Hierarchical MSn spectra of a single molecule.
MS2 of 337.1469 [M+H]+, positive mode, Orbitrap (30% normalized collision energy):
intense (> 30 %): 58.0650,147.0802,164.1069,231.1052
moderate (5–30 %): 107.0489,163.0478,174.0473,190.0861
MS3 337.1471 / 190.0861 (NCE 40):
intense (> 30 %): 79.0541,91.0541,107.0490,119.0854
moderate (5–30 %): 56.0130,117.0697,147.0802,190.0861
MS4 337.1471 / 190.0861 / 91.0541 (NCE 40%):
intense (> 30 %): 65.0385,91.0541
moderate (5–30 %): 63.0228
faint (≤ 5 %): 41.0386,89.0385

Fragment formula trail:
C16H19F2N4O2+, minus C5H7F2N3 gives C11H12NO2+, minus C4H5NO2 gives C7H7+
1. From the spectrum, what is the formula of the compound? C16H18F2N4O2
2. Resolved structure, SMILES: n1(CC(F)F)ccc(NC(=O)N2Cc3ccccc3OCC2C)n1
